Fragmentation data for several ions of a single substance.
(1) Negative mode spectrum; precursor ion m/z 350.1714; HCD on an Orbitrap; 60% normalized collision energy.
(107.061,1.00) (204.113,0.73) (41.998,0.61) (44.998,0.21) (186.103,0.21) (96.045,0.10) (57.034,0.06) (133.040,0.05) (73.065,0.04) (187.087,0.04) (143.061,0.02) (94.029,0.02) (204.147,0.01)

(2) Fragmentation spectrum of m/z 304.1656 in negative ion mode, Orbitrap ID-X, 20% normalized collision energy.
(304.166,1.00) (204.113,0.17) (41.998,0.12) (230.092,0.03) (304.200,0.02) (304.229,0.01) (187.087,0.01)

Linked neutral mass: 305.1732 from 350.1714 as [M+HCOO]-, 305.1729 from 304.1656 as [M-H]-
- Give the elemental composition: C16H23N3O3
- Can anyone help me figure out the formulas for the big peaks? from the [M+HCOO]- precursor, 204.113 C11H14N3O-; 186.103 C11H12N3-; 107.061 C6H7N2-; 44.998 CHO2-; 41.998 CNO-
- Enter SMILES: N(C(=O)C1CCN(C(=O)OC(C)(C)C)C1)c1ccccc1N
